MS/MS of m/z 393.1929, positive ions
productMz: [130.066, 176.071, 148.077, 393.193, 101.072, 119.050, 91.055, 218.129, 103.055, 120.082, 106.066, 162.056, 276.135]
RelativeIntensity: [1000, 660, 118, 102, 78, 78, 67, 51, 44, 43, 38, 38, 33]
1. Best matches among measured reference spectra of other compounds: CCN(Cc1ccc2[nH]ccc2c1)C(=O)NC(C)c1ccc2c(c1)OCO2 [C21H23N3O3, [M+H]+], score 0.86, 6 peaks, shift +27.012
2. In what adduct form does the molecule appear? [M+H]+
3. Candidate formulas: C13H26FN8O3P (+1.7 ppm), C22H24N4O3 (+2.0 ppm), C20H21FN8 (-4.3 ppm), C15H21FN10O2 (+5.9 ppm), C15H31ClF2N2O5 (-8.5 ppm); 92 CHNOPSFCl formulas within 10 ppm
4. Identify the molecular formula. C22H24N4O3
5. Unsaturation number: 13
6. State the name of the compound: 3-ethyl-3-[(1H-indol-5-yl)methyl]-1-[1-(3-oxo-3,4-dihydro-2H-1,4-benzoxazin-6-yl)ethyl]urea
7. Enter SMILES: CCN(Cc1ccc2[nH]ccc2c1)C(=O)NC(C)c1ccc2c(c1)NC(=O)CO2
8. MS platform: Bruker timsTOF Pro 2
9. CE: 20/40/60 eV combined
10. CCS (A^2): 191.5
